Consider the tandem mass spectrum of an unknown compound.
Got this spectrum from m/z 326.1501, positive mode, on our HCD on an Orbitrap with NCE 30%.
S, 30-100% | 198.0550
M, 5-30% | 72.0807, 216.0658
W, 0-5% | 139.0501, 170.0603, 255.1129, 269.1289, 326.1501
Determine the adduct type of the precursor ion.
[M+H]+
Which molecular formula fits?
C18H19N3O3
Which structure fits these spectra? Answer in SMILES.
CC1CN(C(=O)c2cccc(Oc3ccccn3)c2)CC(=O)N1C
